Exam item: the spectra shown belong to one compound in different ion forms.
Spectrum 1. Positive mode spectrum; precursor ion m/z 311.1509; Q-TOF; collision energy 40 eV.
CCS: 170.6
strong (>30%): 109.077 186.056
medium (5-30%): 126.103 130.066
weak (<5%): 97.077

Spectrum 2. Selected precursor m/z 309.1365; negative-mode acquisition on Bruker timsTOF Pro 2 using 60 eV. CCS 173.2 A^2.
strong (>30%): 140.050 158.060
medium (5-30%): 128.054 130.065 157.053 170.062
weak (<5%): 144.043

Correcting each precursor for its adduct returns 310.1436 from 311.1509 as [M+H]+; 310.1438 from 309.1365 as [M-H]-.
{"formula": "C17H18N4O2", "fragments": "from the [M-H]- precursor, 170.062 C11H8NO-; 158.060 C10H8NO-; 140.050 C10H6N-; 130.065 C9H8N-", "smiles": "n1c(O)c(C(=O)NCC(C)c2ncc[nH]2)c(C)c2ccccc12"}
